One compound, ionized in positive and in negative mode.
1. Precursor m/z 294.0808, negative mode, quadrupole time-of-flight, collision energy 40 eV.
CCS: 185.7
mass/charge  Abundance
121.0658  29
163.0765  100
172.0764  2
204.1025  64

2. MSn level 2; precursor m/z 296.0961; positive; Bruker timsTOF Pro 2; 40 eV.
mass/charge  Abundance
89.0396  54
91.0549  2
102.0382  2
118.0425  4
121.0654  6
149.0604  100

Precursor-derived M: 295.0881 from 294.0808 as [M-H]-, 295.0888 from 296.0961 as [M+H]+.
Suggest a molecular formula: C14H17NO4S. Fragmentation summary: from the [M+H]+ precursor, 149.0604 C9H9O2+, 121.0654 C8H9O+, 118.0425 C8H6O+, 89.0396 C7H5+. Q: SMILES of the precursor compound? COCc1ccc(C(=O)NC2(C(=O)O)CCSC2)cc1.
